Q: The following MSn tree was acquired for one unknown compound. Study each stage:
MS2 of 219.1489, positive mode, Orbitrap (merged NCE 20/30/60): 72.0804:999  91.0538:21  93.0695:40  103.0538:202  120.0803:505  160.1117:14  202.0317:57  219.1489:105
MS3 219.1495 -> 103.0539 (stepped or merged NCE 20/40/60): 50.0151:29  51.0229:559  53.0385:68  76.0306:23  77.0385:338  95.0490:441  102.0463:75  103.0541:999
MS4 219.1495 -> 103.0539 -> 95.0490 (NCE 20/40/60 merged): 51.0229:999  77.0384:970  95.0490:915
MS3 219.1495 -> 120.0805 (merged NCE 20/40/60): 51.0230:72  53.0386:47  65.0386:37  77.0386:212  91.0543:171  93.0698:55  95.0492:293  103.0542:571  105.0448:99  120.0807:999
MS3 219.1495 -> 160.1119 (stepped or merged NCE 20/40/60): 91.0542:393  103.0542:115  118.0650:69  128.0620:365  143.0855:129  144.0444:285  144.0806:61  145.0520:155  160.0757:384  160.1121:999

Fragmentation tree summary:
C13H19N2O+ -(C5H12N2O)-> C8H7+
C13H19N2O+ -(C5H9NO)-> C8H10N+
C13H19N2O+ -(C2H5NO)-> C11H14N+
- What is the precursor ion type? [M+H]+
- Formula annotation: C13H18N2O
- Annotation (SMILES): CN1C(=O)C(Cc2ccccc2)NC1(C)C
- Proposed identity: (5R)-(+)-2,2,3-Trimethyl-5-benzyl-4-imidazolidinone
